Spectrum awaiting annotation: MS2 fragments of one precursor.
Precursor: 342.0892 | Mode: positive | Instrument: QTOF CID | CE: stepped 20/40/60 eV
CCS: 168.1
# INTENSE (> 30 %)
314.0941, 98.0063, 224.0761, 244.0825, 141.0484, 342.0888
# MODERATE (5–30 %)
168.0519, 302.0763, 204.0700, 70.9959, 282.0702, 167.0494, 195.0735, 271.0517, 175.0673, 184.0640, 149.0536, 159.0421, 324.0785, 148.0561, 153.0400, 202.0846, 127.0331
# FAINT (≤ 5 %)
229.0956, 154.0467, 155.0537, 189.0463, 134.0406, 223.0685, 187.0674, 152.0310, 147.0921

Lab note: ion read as [M+H]+, so M = 342.0892 - 1.0073 = 341.0819 Da.
91 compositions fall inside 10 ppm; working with C15H14F3N3OS (+2.8 ppm; RDBE 9).
Product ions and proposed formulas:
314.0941 C14H15F3N3S+, loss of carbon monoxide (CO)
302.0763 C15H13FN3OS+, loss of F2H2
224.0761 C11H10F2N2O+, loss of C4H5FNS
141.0484 C6H9N2S+, loss of C9H6F3NO
98.0063 C4H4NS+, loss of C11H11F3N2O
Fragment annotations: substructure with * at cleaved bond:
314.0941 *NCCN(Cc1cscn1)C(*)c1ccccc1C(F)(F)F
141.0484 *CCN(*)Cc1cscn1
98.0063 *Cc1cscn1
Structure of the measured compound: 4-[(1,3-thiazol-4-yl)methyl]-3-[2-(trifluoromethyl)phenyl]piperazin-2-one, C15H14F3N3OS, O=C1NCCN(Cc2cscn2)C1c1ccccc1C(F)(F)F.
